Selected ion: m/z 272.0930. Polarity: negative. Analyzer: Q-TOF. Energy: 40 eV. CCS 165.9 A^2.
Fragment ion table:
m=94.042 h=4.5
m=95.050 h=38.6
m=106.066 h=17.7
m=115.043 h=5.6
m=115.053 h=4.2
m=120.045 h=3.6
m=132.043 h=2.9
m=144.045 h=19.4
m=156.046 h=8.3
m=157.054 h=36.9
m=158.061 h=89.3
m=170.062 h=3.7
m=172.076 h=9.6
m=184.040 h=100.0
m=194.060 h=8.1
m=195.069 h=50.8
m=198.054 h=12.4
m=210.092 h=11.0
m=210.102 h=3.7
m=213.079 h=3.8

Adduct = [M-H]-
Formula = C15H15NO4
Smiles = CCc1ccc(C(=O)N(C)c2ccccc2C(=O)O)o1
